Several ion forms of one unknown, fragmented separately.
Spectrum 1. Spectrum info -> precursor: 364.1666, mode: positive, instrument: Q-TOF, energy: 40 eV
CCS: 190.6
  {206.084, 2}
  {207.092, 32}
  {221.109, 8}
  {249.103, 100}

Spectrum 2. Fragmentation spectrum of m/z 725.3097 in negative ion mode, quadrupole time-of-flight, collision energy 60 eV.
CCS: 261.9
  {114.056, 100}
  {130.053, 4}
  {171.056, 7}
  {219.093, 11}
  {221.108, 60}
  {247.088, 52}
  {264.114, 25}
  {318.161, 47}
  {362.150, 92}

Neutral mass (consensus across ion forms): 363.1593 from 364.1666 as [M+H]+, 363.1585 from 725.3097 as [2M-H]-
{"formula": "C21H21N3O3", "fragments": "from the [M+H]+ precursor, 249.103 C16H13N2O+; 221.109 C15H13N2+; 207.092 C14H11N2+", "smiles": "O=C(O)C1CCN(C(=O)CCc2nc3ccccc3n2-c2ccccc2)C1", "name": "1-[3-(1-phenyl-1H-1,3-benzodiazol-2-yl)propanoyl]pyrrolidine-3-carboxylic acid"}
